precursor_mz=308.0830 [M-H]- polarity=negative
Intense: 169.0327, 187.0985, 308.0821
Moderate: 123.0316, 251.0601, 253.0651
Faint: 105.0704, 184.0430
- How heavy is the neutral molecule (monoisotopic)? 309.0896
- Formula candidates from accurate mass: C20H11N3O (+0.2 ppm), C12H15N5O3S (+2.3 ppm), C11H20ClN3O3S (-3.6 ppm), C9H13F2N5O5 (+5.8 ppm), C11H18Cl2FN5 (-6.6 ppm); 48 CHNOPSFCl formulas within 10 ppm
- What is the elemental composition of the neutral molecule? C12H15N5O3S
- Any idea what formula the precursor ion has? C12H14N5O3S-
- Key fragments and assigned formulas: 251.0601 C10H11N4O2S-, 184.0430 C8H10NO2S-, 169.0327 C8H9O2S-, 123.0316 C4H3N4O-, 105.0704 C8H9-
- Functional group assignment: amide; sulfonamide; benzene ring
- Can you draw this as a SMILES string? CNC(=O)c1nn[nH]c1NS(=O)(=O)c1ccc(C)cc1C
- Give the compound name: 5-(2,4-dimethylbenzenesulfonamido)-N-methyl-1H-1,2,3-triazole-4-carboxamide
- MS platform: Bruker timsTOF Pro 2
- Which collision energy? 20 eV
- CCS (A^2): 169.0
